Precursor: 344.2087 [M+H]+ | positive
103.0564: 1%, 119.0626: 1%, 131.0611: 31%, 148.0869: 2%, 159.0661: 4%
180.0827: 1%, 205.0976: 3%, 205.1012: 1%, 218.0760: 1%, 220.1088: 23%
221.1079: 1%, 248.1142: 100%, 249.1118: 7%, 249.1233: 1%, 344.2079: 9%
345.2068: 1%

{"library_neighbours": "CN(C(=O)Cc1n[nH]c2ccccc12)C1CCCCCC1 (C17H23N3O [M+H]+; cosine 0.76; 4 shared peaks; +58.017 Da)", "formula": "C18H25N5O2", "precursor_ion": "C18H26N5O2+", "groups": "amide, benzene ring", "name": "2-(cycloheptyloxy)-N-{[4-(1H-1,2,3,4-tetrazol-5-yl)phenyl]methyl}propanamide", "smiles": "CC(OC1CCCCCC1)C(=O)NCc1ccc(-c2nnn[nH]2)cc1", "instrument": "Bruker timsTOF Pro 2", "collision_energy": "20 eV", "ccs": "190.2"}
